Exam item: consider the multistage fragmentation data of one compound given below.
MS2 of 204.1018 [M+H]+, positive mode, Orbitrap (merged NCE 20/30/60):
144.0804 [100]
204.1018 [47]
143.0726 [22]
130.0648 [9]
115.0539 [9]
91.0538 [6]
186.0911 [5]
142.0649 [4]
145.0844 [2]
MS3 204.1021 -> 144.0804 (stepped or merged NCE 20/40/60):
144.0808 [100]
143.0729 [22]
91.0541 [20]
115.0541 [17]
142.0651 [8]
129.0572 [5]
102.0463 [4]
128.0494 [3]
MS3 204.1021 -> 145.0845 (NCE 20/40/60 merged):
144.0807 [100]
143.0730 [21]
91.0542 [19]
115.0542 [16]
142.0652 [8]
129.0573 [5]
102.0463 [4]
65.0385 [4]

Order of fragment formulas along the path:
C12H14NO2+ -(C2H4O2)-> C10H10N+
Q: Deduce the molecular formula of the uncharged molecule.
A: C12H13NO2
Q: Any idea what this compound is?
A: 3-(5-methyl-1H-indol-1-yl)propanoic acid
Q: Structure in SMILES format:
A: c12ccc(C)cc1ccn2CCC(=O)O
